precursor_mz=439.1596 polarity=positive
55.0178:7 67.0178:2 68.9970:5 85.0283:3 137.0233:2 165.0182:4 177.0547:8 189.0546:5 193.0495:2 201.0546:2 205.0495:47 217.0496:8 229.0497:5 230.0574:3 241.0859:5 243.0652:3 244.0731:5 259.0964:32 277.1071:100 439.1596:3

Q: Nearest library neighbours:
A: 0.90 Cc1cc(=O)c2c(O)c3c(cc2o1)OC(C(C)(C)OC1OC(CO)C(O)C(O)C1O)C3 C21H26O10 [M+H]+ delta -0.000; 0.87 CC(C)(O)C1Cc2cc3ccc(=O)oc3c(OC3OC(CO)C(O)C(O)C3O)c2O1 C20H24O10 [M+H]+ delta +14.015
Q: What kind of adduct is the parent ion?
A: [M+H]+
Q: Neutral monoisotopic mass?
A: 438.1526
Q: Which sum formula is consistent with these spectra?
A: C21H26O10
Q: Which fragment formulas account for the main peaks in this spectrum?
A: 277.1071 C15H17O5+; 259.0964 C15H15O4+; 205.0495 C11H9O4+
Q: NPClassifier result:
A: Polyketides > Chromanes > Chromones
Q: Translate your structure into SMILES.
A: Cc1cc(=O)c2c(O)c3c(cc2o1)OC(C)(C)C(OC1OC(CO)C(O)C(O)C1O)C3
Q: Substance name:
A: sec-o-Glucosylhamaudol
Q: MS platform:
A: Orbitrap ID-X, MSn scans merged into one pseudo-MS2
Q: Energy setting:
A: NCE 15/20/40/60 merged
